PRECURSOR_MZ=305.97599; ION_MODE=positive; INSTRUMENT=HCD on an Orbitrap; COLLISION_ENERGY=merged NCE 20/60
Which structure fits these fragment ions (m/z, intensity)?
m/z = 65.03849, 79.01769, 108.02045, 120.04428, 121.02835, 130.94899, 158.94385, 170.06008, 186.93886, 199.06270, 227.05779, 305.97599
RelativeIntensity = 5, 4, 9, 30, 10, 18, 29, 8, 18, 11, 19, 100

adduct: [M+H]+
formula: C13H8BrNO3
smiles: Oc1ccc(-c2nc3cc(O)cc(Br)c3o2)cc1
